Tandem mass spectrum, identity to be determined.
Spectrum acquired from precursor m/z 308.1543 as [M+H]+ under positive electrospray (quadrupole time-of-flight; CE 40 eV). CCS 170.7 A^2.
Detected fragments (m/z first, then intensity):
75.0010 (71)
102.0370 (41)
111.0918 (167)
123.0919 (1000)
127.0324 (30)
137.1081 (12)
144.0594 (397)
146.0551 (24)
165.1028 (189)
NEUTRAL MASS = 307.1467
PRECURSOR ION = C14H22N5OS+
FRAGMENTS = 165.1028 C9H13N2O+, 144.0594 C5H10N3S+, 127.0324 C5H7N2S+, 123.0919 C7H11N2+, 111.0918 C6H11N2+
FORMULA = C14H21N5OS
RDBE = 7
GROUPS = amide, pyrazole
SMILES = CCCc1nnc(NC(=O)CCc2c(C)nn(C)c2C)s1
